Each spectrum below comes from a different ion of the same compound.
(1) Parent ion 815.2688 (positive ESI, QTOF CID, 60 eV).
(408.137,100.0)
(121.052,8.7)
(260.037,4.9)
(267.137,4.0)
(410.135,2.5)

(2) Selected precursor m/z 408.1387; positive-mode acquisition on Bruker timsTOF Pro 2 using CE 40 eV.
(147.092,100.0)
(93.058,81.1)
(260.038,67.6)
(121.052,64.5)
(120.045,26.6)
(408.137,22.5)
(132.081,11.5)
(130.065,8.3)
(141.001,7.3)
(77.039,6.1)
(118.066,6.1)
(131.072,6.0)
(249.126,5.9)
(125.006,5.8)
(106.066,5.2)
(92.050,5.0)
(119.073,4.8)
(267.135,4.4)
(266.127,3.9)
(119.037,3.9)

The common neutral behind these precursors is 407.1308 from 815.2688 as [2M+H]+, 407.1314 from 408.1387 as [M+H]+.
{"formula": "C22H21N3O3S", "fragments": "from the [M+H]+ precursor, 260.038 C13H10NO3S+, 147.092 C9H11N2+, 121.052 C7H7NO+, 120.045 C7H6NO+, 93.058 C6H7N+", "smiles": "O=C(c1cccc(NS(=O)(=O)c2ccccc2)c1)N1CCCC1c1cccnc1"}
